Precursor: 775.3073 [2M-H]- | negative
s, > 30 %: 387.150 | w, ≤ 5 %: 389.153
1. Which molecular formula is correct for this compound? C19H24N4O3S
2. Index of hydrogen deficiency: 10
3. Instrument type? Bruker timsTOF Pro 2
4. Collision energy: 20 eV
5. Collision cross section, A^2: 268.9
